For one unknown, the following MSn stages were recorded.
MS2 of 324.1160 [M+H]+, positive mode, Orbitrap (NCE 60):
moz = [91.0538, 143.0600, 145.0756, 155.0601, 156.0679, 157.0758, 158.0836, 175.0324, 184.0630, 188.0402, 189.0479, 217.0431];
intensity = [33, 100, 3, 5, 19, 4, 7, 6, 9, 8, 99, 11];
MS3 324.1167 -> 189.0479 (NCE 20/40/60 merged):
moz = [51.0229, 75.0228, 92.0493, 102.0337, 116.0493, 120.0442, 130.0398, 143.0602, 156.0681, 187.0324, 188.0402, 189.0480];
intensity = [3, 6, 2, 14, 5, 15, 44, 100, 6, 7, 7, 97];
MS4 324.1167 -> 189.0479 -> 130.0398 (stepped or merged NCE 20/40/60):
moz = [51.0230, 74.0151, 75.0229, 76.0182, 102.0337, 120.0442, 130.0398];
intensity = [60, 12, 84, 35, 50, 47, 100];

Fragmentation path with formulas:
C18H18N3OS+ -(C8H9NO)-> C10H9N2S+
{"formula": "C18H17N3OS", "smiles": "Cc1nc2ccccc2nc1SCC(=O)NCc1ccccc1"}
